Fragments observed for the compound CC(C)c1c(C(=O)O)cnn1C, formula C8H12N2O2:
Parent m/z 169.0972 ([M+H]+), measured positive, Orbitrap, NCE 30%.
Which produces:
- INTENSE (> 30 %): 83.060; 127.050; 169.097
- MODERATE (5–30 %): 41.038; 43.054; 109.039; 113.034; 125.107
